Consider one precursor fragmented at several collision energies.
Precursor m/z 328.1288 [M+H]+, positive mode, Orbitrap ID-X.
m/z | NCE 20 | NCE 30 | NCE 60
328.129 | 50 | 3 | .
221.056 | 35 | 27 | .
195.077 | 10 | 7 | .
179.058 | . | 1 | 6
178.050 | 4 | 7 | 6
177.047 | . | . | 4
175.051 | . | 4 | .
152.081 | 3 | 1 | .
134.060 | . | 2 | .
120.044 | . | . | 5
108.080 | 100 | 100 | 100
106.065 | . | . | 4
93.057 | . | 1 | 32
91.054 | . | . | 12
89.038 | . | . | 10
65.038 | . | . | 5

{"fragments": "221.056 C10H9N2O4+; 195.077 C9H11N2O3+; 108.080 C7H10N+; 93.057 C6H7N+; 91.054 C7H7+; 89.038 C7H5+", "formula": "C17H17N3O4", "smiles": "Cc1ccc(NC(=O)NN=Cc2ccc(OCC(=O)O)cc2)cc1", "name": "{4-[(E)-{2-[(4-methylphenyl)carbamoyl]hydrazinylidene}methyl]phenoxy}acetic acid"}
